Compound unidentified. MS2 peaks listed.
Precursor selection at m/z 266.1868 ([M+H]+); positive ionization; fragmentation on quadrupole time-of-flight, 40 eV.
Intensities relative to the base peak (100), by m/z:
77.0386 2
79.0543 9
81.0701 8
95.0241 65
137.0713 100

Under [M+H]+, neutral M equals 266.1868 - 1.0073 = 265.1795 Da.
Mass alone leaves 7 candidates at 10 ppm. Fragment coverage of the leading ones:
C14H23N3O2 +1.9 ppm, 100%
C12H28NO3P -4.4 ppm, 90%
C13H28ClNO2 -5.0 ppm, 90%
C9H24ClN7 +5.1 ppm, 90%
The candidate C14H23N3O2 wins on explained fragment intensity; error +1.9 ppm, RDBE 5.
Explained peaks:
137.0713 C7H9N2O+, loss of C7H15NO
95.0241 C4H3N2O+, loss of C10H21NO
81.0701 C6H9+, loss of C8H15N3O2
79.0543 C6H7+, loss of C8H17N3O2
Output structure COC1(CCNC(=O)c2ccn(C(C)C)n2)CCC1, formula C14H23N3O2.
